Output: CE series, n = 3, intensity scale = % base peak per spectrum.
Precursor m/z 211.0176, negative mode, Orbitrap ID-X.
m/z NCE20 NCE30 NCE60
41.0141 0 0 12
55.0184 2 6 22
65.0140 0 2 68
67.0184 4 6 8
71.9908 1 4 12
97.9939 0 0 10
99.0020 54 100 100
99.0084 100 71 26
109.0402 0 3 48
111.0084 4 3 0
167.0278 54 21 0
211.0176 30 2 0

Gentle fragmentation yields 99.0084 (C4H3O3-) as the main ion, while stronger fragmentation makes 99.0020 (C3H3N2S-) the main ion.
Question: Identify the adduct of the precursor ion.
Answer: [M-H]-
Question: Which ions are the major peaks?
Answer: 167.0278 C7H7N2OS-; 99.0084 C4H3O3-; 99.0020 C3H3N2S-; 55.0184 C3H3O-
Question: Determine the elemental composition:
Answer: C8H8N2O3S
Question: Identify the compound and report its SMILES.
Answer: C1(C(=O)O)CC(=O)N(c2nccs2)C1
